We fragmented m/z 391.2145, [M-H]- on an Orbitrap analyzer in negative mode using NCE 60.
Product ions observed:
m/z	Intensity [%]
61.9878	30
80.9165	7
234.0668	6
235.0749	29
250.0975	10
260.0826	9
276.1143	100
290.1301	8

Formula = C23H28N4O2
Name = 2-(4-METHOXYPHENYL)-N-[1-(MORPHOLIN-4-YL)BUTAN-2-YL]QUINAZOLIN-4-AMINE
Smiles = CCC(CN1CCOCC1)Nc1nc(-c2ccc(OC)cc2)nc2ccccc12
